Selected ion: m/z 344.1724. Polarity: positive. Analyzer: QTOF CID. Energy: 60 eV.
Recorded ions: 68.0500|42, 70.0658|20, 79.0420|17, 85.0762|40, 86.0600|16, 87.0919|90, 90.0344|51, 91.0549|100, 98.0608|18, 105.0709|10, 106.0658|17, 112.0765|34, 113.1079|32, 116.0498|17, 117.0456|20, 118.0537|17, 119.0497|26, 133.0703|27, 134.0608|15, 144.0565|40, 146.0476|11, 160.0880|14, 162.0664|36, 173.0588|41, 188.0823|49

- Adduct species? [M+H]+
- Possible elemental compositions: C11H27Cl2N7O (-0.8 ppm), C17H21N5O3 (+2.0 ppm), C15H26N3O4P (-2.8 ppm); 42 CHNOPSFCl formulas within 10 ppm
- Empirical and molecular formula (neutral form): C17H21N5O3
- Which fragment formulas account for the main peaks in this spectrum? 188.0823 C10H10N3O+, 144.0565 C8H6N3+, 91.0549 C7H7+, 87.0919 C4H11N2+, 68.0500 C4H6N+
- Present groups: amide, benzene ring, piperazine
- Can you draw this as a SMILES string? CC(=O)N1CCN(C(=O)C(C)Oc2cccc(-n3cncn3)c2)CC1
